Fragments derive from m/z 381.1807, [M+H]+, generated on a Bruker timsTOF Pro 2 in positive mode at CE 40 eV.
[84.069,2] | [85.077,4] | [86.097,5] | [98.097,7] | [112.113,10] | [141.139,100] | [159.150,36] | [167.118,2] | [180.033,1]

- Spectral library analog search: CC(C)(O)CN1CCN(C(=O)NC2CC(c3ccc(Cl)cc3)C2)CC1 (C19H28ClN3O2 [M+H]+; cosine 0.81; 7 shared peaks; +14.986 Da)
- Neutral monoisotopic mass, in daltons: 380.1728
- So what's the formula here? C17H25ClN6O2
- Assign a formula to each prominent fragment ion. 159.150 C8H19N2O+; 141.139 C8H17N2+; 112.113 C7H14N+; 98.097 C6H12N+; 86.097 C5H12N+; 85.077 C4H9N2+
- What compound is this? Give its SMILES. C1CN(C(=O)NCCc2cnc3c(Cl)cnn3c2)CCN1CC(C)(C)O
